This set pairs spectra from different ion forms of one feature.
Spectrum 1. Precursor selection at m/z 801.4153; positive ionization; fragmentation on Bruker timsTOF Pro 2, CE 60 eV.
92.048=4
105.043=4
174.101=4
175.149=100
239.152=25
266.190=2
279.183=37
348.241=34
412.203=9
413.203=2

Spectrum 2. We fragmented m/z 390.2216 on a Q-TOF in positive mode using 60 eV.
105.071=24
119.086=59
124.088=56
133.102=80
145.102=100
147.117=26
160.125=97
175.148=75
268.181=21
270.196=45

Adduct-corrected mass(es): 389.2130 from 801.4153 as [2M+Na]+, 389.2143 from 390.2216 as [M+H]+.
formula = C21H31N3O2S
fragments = from the [2M+Na]+ precursor, 175.149 C13H19+, 174.101 C8H13N3Na+
smiles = c1(C)cc(C(C)(C)C)cc(C)c1CS(=O)(=O)c1nnc(C(C)C)n1C1CC1
